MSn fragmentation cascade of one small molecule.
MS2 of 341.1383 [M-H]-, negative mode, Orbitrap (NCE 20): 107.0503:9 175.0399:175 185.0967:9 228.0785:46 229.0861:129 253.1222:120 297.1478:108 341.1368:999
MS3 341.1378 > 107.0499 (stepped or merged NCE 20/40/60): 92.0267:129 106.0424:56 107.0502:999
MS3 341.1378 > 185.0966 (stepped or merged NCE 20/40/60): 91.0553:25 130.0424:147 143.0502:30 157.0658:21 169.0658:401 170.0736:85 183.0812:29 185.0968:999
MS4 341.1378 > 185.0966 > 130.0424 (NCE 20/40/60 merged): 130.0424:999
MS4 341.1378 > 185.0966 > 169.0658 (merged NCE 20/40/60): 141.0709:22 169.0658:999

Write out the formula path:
C20H21O5- -(C13H14O4)-> C7H7O-
C20H21O5- -(C7H8O4)-> C13H13O- -(C4H7)-> C9H6O-
C20H21O5- -(C7H8O4)-> C13H13O- -(CH4)-> C12H9O-
{"formula": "C20H22O5", "smiles": "C=CC(C)(CC1CC(C)C(=O)O1)c1c(O)c2c(C)cccc2oc1=O"}
